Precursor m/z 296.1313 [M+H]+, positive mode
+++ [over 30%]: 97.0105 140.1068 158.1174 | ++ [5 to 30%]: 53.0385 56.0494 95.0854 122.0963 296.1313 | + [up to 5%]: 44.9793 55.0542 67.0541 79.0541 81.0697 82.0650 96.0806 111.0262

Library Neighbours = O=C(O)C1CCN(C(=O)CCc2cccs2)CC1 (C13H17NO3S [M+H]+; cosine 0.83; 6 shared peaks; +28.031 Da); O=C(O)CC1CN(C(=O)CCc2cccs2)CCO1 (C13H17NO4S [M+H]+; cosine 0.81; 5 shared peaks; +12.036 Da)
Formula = C15H21NO3S
Fragments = 158.1174 C8H16NO2+; 140.1068 C8H14NO+; 122.0963 C8H12N+; 97.0105 C5H5S+; 56.0494 C3H6N+
Rdbe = 6
Smiles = O=C(O)CCC1CCN(C(=O)CCc2cccs2)CC1
Instrument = Orbitrap ID-X, MSn scans merged into one pseudo-MS2
Collision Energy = stepped or merged NCE 20/30/40/60
